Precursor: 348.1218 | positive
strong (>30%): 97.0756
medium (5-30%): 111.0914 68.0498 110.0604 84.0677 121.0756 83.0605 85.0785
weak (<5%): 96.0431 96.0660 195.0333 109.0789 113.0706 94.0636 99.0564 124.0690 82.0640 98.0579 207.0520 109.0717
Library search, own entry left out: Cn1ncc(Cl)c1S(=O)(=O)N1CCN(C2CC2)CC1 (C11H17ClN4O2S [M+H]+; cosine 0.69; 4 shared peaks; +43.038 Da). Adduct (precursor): [M+H]+. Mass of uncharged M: 347.1149. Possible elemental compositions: C16H18ClN5O2 (-1.1 ppm), C18H18FNO5 (-6.8 ppm), C11H18FN7O3S (-8.8 ppm); 74 CHNOPSFCl formulas within 10 ppm. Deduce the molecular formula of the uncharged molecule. C16H18ClN5O2. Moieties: lactam; secondary amine; tertiary amine; benzene ring; aryl chloride. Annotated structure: O=C1CC2(CNC2)N(Cc2nc(-c3cccc(Cl)c3)no2)CCN1. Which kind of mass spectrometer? Bruker timsTOF Pro 2. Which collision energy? 60 eV. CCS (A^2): 187.1.
